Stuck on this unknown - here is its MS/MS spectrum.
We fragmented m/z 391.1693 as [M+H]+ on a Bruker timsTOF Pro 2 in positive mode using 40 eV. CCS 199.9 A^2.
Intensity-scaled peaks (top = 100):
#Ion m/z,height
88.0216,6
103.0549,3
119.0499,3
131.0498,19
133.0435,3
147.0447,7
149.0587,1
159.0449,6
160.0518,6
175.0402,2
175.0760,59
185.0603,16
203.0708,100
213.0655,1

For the [M+H]+ case the neutral comes to 391.1693 - 1.0073 = 390.1620 Da.
At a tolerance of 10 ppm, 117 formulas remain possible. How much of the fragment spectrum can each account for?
C13H26N8O2S2 0.0 ppm, 99%
C21H22N6S -1.6 ppm, 99%
C20H26N2O4S +1.8 ppm, 100%
C25H23FO3 -2.8 ppm, 97%
Formula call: C20H26N2O4S | +1.8 ppm | RDBE 9
The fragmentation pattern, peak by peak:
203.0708 C12H11O3+, loss of C8H16N2OS
185.0603 C12H9O2+, loss of C8H18N2O2S
175.0760 C11H11O2+, loss of C9H16N2O2S
147.0447 C9H7O2+, loss of C11H20N2O2S
131.0498 C9H7O+, loss of C11H20N2O3S
Structural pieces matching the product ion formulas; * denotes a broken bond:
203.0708 *C(=O)C1CC1c1ccc2c(c1)OCCO2
175.0760 *C1CC1c1ccc2c(c1)OCCO2
147.0447 *C(*)c1ccc2c(c1)OCCO2
Spectrum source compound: CC(C)(C)NC(=O)C1CSCN1C(=O)C1CC1c1ccc2c(c1)OCCO2, C20H26N2O4S.
